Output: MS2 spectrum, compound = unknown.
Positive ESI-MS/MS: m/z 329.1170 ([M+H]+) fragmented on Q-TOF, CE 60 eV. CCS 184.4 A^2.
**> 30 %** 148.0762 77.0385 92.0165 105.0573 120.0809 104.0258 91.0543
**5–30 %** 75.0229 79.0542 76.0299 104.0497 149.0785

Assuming [M+H]+, what neutral mass results? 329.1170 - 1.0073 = 328.1097 Da.
Mass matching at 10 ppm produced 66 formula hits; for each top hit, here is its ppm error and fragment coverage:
C12H14F2N6O3 +0.5 ppm, 100%
C14H20N2O5S +1.3 ppm, 97%
C15H16N6OS -2.8 ppm, 97%
C15H21FN2OS2 +5.5 ppm, 100%
C12H17FN6O2S -6.2 ppm, 100%
No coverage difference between C14H20N2O5S and C12H14F2N6O3 was observed; formula = C14H20N2O5S (+1.3 ppm, RDBE 6).
What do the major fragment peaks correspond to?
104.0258 C7H4O+, loss of C7H17N2O4S
92.0165 C2H6NOS+, loss of C12H15NO4
91.0543 C7H7+, loss of C7H14N2O5S
79.0542 C6H7+, loss of C8H14N2O5S
77.0385 C6H5+, loss of C8H16N2O5S; phenyl
76.0299 C6H4+, loss of C8H17N2O5S
75.0229 C6H3+, loss of C8H18N2O5S
Rough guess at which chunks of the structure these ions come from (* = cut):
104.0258 *C(=O)c1ccc(*)cc1
79.0542 *c1ccc(*)cc1
77.0385 *c1ccc(*)cc1
76.0299 *c1ccc(*)cc1
Identified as CC(C)NC(=O)COC(=O)c1ccc(S(=O)(=O)N(C)C)cc1 (molecular formula C14H20N2O5S).
